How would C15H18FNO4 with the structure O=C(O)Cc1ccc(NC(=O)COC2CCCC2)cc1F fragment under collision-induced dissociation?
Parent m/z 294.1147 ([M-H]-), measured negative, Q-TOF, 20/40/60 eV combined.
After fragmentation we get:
(294.116,12), (250.125,100), (208.113,2), (164.051,28), (148.041,6), (144.046,99), (124.055,3), (122.040,3), (116.049,4), (102.035,8), (95.031,2), (83.050,3)
Collision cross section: 173.5
